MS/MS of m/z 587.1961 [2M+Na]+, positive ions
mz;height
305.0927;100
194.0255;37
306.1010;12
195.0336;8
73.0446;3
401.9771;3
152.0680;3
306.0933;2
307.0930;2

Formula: C13H18N2O3S
Smiles: C(=O)(CCc1csc(C)n1)N1CCCC1(C)C(=O)O
Name: 2-methyl-1-[3-(2-methyl-1,3-thiazol-4-yl)propanoyl]pyrrolidine-2-carboxylic acid
Instrument: Bruker timsTOF Pro 2
Collision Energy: 20/40/60 eV combined
Ccs: 223.5
